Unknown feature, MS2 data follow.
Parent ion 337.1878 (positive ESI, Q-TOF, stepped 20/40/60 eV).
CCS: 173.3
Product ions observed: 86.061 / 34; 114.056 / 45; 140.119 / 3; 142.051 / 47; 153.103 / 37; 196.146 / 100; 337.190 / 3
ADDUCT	[M+H]+
NEUTRAL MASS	336.1798
FORMULA	C16H24N4O4
GROUPS	amide, lactam, piperidine, morpholine
SMILES	CCc1nnc(C2CCCN(C(=O)CN3CCOCC3=O)C2C)o1
NAME	4-{2-[(2S,3S)-3-(5-ethyl-1,3,4-oxadiazol-2-yl)-2-methylpiperidin-1-yl]-2-oxoethyl}morpholin-3-one
